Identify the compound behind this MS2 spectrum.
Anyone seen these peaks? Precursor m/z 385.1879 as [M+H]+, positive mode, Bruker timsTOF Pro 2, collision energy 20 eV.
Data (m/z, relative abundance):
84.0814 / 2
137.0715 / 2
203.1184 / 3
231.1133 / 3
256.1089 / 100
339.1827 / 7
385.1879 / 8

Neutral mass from [M+H]+: 385.1879 - 1.0073 = 384.1806 Da.
There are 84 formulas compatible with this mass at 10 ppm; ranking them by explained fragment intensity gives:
C13H24N10O2S +0.5 ppm, 100%
C17H25FN4O5 -0.7 ppm, 100%
C20H24N4O4 +2.3 ppm, 100%
Equal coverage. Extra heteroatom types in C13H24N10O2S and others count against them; C20H24N4O4 stands (+2.3 ppm, RDBE 11).
Going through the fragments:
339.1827 C19H23N4O2+, loss of formic acid (or H2O + CO) (CH2O2)
256.1089 C14H14N3O2+, loss of C6H11NO2
231.1133 C13H15N2O2+, loss of C7H10N2O2
These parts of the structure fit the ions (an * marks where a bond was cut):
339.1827 *C1CCCCN1C(=O)c1cccc(NC(=O)c2ccn(C(C)C)n2)c1
256.1089 *C(=O)c1cccc(NC(=O)c2ccn(C(C)C)n2)c1
The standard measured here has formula C20H24N4O4 and structure CC(C)n1ccc(C(=O)Nc2cccc(C(=O)N3CCCCC3C(=O)O)c2)n1.
